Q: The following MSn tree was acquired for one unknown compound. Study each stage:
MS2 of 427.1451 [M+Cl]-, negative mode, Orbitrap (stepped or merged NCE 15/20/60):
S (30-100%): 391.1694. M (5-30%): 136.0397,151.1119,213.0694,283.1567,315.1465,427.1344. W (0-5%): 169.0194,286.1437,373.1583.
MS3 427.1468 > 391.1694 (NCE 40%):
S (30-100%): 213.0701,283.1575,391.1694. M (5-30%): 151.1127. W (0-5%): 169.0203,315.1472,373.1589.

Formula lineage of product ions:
C20H28ClN2O4S- -(ClH)-> C20H27N2O4S-
1. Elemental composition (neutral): C20H28N2O4S
2. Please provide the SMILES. Cc1ccc(S(=O)(=O)N(C)C)cc1NC(=O)C12CCC(C)(C(=O)C1)C2(C)C
